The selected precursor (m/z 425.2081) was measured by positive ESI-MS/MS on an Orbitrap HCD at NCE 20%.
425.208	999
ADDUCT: [M+H]+
CANDIDATE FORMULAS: C19H31F3N2O3S (+0.2 ppm), C25H24N6O (-0.8 ppm), C20H35F2O3PS (-1.0 ppm); 64 CHNOPSFCl formulas within 5 ppm
FORMULA: C25H24N6O
